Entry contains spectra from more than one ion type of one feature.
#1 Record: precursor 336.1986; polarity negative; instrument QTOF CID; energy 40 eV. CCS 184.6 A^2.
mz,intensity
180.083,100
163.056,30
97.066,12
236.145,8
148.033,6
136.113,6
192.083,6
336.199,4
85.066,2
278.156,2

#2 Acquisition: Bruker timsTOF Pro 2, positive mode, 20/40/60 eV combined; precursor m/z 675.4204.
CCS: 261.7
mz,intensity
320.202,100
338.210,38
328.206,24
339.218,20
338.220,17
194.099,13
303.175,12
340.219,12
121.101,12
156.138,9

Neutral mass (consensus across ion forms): 337.2059 from 336.1986 as [M-H]-; 337.2066 from 675.4204 as [2M+H]+
- Formula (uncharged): C19H28FNO3
- Exercise: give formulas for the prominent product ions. from the [2M+H]+ precursor, 320.202 C19H27FNO2+; 156.138 C9H18NO+; 121.101 C9H13+
- Structure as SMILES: CC(CC(=O)NCC(C)(C)C1(O)CCOCC1)c1ccc(F)cc1
- What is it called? 3-(4-fluorophenyl)-N-[2-(4-hydroxyoxan-4-yl)-2-methylpropyl]butanamide
